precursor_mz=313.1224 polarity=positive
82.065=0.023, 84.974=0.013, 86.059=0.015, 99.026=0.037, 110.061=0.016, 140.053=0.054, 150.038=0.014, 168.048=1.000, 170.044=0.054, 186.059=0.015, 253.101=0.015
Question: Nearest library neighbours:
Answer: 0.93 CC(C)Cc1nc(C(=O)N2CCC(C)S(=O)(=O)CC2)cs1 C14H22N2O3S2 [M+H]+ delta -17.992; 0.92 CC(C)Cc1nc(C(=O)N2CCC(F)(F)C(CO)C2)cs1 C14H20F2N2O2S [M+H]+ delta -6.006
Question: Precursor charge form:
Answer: [M+H]+
Question: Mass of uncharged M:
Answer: 312.1144
Question: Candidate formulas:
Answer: C14H20N2O4S (+2.4 ppm), C17H19F3S (-2.7 ppm), C13H23Cl2FN2O (-6.5 ppm); 49 CHNOPSFCl formulas within 10 ppm
Question: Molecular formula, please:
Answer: C14H20N2O4S
Question: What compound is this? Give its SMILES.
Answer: C1COC(CC(=O)O)CN1C(=O)c1csc(CC(C)C)n1
Question: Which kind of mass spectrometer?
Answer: Bruker timsTOF Pro 2
Question: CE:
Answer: 40 eV
Question: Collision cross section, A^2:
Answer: 171.7
